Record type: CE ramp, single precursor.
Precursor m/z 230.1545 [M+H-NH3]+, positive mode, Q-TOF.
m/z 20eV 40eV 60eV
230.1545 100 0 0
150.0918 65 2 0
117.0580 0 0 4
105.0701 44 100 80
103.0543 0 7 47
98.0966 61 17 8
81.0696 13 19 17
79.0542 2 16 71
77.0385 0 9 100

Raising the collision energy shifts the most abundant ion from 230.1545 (C15H20NO+) to 77.0385 (C6H5+).
1. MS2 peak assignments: 150.0918 C9H12NO+; 105.0701 C8H9+; 103.0543 C8H7+; 98.0966 C6H12N+; 81.0696 C6H9+; 79.0542 C6H7+; 77.0385 C6H5+
2. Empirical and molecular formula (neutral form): C15H22N2O
3. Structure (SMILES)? C1CCC(NC(=O)C(C)c2ccccc2)C(N)C1
